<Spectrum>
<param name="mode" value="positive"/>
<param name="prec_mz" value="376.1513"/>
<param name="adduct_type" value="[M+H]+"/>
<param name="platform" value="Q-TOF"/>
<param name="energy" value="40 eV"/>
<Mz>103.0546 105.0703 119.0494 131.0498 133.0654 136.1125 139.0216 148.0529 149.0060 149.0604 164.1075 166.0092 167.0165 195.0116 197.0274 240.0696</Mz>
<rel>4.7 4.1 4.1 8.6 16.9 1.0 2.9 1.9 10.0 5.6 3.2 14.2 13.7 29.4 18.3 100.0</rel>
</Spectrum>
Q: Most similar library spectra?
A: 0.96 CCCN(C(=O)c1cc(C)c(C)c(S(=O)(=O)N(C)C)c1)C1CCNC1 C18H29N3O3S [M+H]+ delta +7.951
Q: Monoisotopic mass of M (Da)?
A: 375.1428
Q: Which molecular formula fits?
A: C16H23F2N3O3S
Q: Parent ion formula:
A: C16H24F2N3O3S+
Q: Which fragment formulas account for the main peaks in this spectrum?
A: 240.0696 C11H14NO3S+, 197.0274 C9H9O3S+, 195.0116 C9H7O3S+
Q: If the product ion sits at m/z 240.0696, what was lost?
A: C5H10F2N2
Q: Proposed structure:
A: Cc1cc(C(=O)N2CCNCC2C(F)F)cc(S(=O)(=O)N(C)C)c1C
Q: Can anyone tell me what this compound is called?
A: 5-[2-(difluoromethyl)piperazine-1-carbonyl]-N,N,2,3-tetramethylbenzene-1-sulfonamide
